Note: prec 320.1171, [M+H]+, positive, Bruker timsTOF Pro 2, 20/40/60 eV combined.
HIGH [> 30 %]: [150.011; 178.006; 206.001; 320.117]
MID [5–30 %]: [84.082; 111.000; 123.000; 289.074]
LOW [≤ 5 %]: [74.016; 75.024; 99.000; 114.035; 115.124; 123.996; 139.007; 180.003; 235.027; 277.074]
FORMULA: C16H18ClN3O2
DIAGNOSTIC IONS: 84.082 = tetrahydropyridinium (piperidine type)
RDBE: 9
SMILES: CNC1CCN(C(=O)c2conc2-c2ccc(Cl)cc2)CC1
